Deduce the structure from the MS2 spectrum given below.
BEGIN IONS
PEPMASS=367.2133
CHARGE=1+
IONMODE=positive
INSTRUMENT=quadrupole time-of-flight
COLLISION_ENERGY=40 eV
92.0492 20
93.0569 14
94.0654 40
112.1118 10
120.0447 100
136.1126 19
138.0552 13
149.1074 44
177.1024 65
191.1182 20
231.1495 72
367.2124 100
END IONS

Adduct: [M+H]+
Formula: C21H26N4O2
Groups: amide, pyridine, piperazine
Name: 2,2,5-trimethyl-1,4-bis(2-methylpyridine-4-carbonyl)piperazine
Smiles: Cc1cc(C(=O)N2CC(C)(C)N(C(=O)c3ccnc(C)c3)CC2C)ccn1
